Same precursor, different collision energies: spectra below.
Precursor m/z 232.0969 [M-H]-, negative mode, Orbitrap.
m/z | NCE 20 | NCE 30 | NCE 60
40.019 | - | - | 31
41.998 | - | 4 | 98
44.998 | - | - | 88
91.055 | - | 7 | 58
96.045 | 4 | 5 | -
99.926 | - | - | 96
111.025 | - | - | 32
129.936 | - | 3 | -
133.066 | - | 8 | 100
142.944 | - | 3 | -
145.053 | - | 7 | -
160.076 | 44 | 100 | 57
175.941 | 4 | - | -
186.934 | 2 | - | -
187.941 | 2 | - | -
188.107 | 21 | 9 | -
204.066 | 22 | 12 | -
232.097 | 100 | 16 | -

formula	C13H15NO3
smiles	Cc1cccc(C(=O)NC2(C(=O)O)CCC2)c1
